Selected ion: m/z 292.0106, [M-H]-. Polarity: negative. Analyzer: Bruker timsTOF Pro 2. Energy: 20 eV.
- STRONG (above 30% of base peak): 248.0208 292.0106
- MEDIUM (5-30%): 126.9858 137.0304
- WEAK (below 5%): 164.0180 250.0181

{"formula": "C13H11NO3S2", "precursor_ion": "C13H10NO3S2-", "smiles": "O=C(Nc1sc2c(c1C(=O)O)CCC2)c1ccsc1"}
